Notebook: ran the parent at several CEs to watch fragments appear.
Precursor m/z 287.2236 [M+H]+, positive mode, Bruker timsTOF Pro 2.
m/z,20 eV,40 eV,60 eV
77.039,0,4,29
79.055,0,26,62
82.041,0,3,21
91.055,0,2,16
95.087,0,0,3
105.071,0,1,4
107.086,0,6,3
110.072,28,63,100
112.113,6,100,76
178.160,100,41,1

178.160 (C12H20N+) rules the low-energy spectrum, and 110.072 (C5H8N3+) rules the high-energy one.
{"fragments": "178.160 C12H20N+; 112.113 C7H14N+; 110.072 C5H8N3+; 91.055 C7H7+; 82.041 C3H4N3+; 79.055 C6H7+; 77.039 C6H5+", "formula": "C17H26N4", "smiles": "CC(C)C(NCC1CC2C=CC1C2)c1nnc2n1CCC2"}
